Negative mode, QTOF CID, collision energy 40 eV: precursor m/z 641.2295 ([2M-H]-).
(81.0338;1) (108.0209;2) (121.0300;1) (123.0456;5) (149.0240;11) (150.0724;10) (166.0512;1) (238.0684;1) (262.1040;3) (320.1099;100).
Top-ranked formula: C17H17F2NO3
Elucidated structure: CC(CNC(=O)COc1ccccc1O)c1ccc(F)cc1F
